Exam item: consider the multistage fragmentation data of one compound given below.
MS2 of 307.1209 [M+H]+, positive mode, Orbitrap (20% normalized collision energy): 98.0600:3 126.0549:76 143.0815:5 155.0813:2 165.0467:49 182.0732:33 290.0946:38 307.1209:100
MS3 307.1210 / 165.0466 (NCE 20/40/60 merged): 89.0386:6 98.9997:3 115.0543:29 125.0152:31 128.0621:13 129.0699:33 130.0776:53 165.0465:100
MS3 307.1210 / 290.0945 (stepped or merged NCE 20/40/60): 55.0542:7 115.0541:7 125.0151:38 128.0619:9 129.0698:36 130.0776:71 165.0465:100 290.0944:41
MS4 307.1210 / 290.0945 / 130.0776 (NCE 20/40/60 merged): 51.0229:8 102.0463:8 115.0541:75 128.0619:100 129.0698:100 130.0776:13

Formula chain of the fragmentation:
C16H20ClN2O2+, minus C6H10N2O2 gives C10H10Cl+
C16H20ClN2O2+, minus H3N gives C16H17ClNO2+, minus C6H7ClNO2 gives C10H10+
FORMULA: C16H19ClN2O2
SMILES: O=C1CC(C(=O)N2CCCC2c2ccc(Cl)cc2)CCN1
